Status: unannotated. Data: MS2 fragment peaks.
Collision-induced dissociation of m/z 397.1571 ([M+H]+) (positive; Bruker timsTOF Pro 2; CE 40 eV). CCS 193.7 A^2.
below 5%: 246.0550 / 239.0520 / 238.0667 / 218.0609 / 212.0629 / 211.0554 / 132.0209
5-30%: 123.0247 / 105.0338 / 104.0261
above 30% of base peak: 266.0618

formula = C22H21FN2O4
smiles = CCN(CC)C(=O)COC(=O)c1ccccc1-c1ncc(-c2ccccc2F)o1
